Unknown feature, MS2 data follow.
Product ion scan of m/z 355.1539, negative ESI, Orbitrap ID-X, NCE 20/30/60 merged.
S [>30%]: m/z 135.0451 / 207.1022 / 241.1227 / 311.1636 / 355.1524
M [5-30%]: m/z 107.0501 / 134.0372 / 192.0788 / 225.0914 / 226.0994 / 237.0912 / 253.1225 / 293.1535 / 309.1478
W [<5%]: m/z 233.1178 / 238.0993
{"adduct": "[M-H]-", "precursor_ion": "C21H23O5-", "formula": "C21H24O5", "rdbe": "10", "groups": "carboxylic acid; alcohol; methoxy; benzene ring", "smiles": "COc1cc(CCc2ccccc2)c(C(=O)O)c2c1CC(C(C)(C)O)O2"}
